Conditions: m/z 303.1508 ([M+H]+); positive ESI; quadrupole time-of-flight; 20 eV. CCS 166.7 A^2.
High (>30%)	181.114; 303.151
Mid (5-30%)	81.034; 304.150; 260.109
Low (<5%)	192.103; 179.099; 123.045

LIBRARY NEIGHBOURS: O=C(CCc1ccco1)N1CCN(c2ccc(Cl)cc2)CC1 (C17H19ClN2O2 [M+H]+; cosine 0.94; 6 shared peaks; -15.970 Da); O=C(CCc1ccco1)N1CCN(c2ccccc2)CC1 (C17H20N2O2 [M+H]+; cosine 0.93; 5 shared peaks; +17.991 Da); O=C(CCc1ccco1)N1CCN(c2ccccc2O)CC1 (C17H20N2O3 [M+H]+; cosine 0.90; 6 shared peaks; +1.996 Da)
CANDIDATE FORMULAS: C12H22F4N2S (-1.5 ppm), C17H19FN2O2 (+1.5 ppm), C17H22N2OS (-5.8 ppm); 31 CHNOPSFCl formulas within 10 ppm
FORMULA: C17H19FN2O2
FRAGMENTS: 260.109 C15H15FNO2+; 181.114 C10H14FN2+; 81.034 C5H5O+
GROUPS: amide, aniline nitrogen, benzene ring, piperazine, furan, aryl fluoride
SMILES: O=C(CCc1ccco1)N1CCN(c2ccc(F)cc2)CC1
NAME: 1-[4-(4-fluorophenyl)piperazin-1-yl]-3-(furan-2-yl)propan-1-one
